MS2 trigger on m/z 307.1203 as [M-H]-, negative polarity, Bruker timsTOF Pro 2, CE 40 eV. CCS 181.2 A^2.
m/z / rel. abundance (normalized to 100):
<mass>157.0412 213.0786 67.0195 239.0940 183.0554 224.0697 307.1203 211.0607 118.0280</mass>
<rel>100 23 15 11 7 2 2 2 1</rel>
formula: C17H16N4O2
name: N-[4-({5H,6H,7H-pyrrolo[2,1-c][1,2,4]triazol-3-yl}methyl)phenyl]furan-2-carboxamide
smiles: O=C(Nc1ccc(Cc2nnc3n2CCC3)cc1)c1ccco1
